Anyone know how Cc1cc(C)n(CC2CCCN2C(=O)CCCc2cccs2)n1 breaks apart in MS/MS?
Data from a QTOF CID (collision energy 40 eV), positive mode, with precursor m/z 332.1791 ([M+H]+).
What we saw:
+++ [>30%]:
84.0814 [C5H10N+] / 138.0917 [C8H12NO+] / 236.1109 [C13H18NOS+]
++ [5-30%]:
97.0111 [C5H5S+] / 135.0270 [C8H7S+] / 153.0375 [C8H9OS+]
+ [<5%]:
111.0269 [C6H7S+] / 125.0426 [C7H9S+]
